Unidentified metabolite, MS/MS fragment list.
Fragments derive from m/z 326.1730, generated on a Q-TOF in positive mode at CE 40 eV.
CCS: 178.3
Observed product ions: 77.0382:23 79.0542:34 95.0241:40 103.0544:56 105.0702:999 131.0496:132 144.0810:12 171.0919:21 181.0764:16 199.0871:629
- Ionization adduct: [M+H]+
- MONOISOTOPIC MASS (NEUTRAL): 325.1651
- Fragmentation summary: 199.0871 C12H11N2O+; 105.0702 C8H9+; 103.0544 C8H7+; 95.0241 C4H3N2O+; 79.0542 C6H7+
- what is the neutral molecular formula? C16H19N7O
- Proposed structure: CC(NC(=O)c1ccn(CCc2ccccc2)n1)c1nnnn1C
